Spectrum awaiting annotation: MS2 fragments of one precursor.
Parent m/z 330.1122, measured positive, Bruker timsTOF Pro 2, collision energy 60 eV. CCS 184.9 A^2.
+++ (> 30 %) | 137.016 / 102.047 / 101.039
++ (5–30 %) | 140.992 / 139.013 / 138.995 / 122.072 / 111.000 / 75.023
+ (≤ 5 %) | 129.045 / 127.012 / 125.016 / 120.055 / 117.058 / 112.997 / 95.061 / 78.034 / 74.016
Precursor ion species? [M+H]+
Identify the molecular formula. C16H16ClN5O
Structure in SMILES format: Clc1ccc(-c2cnc(CNC3CCc4ncnn4C3)o2)cc1
